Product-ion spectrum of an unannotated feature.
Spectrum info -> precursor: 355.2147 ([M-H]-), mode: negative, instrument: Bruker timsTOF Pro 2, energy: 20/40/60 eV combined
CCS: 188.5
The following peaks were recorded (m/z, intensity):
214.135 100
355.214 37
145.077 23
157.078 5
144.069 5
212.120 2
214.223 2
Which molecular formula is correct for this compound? C20H28N4O2. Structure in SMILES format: CCNC(=O)CCCC(=O)N1CCCC(c2nc3ccc(C)cc3[nH]2)C1.
